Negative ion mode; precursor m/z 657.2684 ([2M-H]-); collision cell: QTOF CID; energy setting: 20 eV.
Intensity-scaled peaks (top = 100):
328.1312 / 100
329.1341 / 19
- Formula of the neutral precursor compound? C17H19N3O4
- Can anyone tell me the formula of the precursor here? C34H37N6O8-
